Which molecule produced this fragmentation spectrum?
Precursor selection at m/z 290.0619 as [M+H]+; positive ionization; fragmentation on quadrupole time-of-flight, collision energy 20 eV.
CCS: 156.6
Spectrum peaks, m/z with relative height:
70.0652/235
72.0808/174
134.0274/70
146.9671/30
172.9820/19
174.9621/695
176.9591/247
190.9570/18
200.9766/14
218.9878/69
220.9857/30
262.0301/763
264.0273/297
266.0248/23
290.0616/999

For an [M+H]+ ion, the uncharged species has mass 290.0619 - 1.0073 = 289.0546 Da.
Formula: C12H16ClNO3S, +2.4 ppm, RDBE 5 (one of 47 candidates at 10 ppm).
Sub-formulas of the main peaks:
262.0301 C10H13ClNO3S+, loss of ethylene (C2H4)
174.9621 C6H4ClO2S+, loss of C6H13NO
134.0274 C4H8NO2S+, loss of C8H9ClO
72.0808 C4H10N+, loss of C8H7ClO3S
70.0652 C4H8N+, loss of C8H9ClO3S; pyrrolinium (proline/pyrrolidine immonium)
Substructures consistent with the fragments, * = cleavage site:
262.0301 *Oc1ccc(Cl)cc1S(=O)(=O)N1CCCC1
174.9621 *c1ccc(Cl)cc1S(*)(=O)=O
134.0274 *S(=O)(=O)N1CCCC1
72.0808 *N1CCCC1
Structure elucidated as CCOc1ccc(Cl)cc1S(=O)(=O)N1CCCC1; its formula is C12H16ClNO3S.
